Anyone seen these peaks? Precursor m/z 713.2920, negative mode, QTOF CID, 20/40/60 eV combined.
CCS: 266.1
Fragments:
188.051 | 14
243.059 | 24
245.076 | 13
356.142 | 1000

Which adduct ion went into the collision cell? [2M-H]-
Suggest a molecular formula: C19H20FN3O3
Predicted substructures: amide, lactam, benzene ring, pyridine, aryl fluoride
Deduced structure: c1cc(Oc2cc(CNC(=O)C3CCCCC(=O)N3)ccn2)ccc1F
